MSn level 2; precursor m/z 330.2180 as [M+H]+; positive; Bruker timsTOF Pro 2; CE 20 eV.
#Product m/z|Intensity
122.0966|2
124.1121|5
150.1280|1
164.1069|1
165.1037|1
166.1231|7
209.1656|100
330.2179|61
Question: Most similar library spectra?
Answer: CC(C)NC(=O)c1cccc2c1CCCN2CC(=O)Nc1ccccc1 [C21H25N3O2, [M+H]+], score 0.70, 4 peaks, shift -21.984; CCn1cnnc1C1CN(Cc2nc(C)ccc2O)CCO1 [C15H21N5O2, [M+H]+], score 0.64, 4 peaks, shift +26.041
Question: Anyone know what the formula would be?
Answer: C19H27N3O2
Question: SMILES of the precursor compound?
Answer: CC(=O)N1CC2CCCC(NC(C)C(=O)Nc3ccccc3)C2C1
Question: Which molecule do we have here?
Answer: 2-[(2-acetyl-octahydro-1H-isoindol-4-yl)amino]-N-phenylpropanamide
